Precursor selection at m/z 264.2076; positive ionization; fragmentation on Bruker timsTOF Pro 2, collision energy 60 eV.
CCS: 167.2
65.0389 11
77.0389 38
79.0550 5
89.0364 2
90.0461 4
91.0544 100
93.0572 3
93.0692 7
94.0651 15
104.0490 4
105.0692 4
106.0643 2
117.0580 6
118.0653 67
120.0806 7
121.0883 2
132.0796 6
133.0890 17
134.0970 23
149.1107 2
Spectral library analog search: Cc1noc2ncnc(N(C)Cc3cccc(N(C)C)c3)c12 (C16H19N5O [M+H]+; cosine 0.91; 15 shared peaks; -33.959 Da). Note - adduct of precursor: [M+H]+. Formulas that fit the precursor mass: C15H25N3O (+2.1 ppm), C13H30NO2P (-4.2 ppm), C14H30ClNO (-4.8 ppm); 5 CHNOPSFCl formulas within 10 ppm. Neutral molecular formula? C15H25N3O. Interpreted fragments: 134.0970 C9H12N+; 133.0890 C9H11N+; 120.0806 C8H10N+; 118.0653 C8H8N+; 94.0651 C6H8N+; 91.0544 C7H7+; 77.0389 C6H5+; 65.0389 C5H5+. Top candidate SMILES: C(CC)C(N)C(=O)N(C)Cc1cccc(N(C)C)c1. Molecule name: 2-amino-N-{[3-(dimethylamino)phenyl]methyl}-N-methylpentanamide.
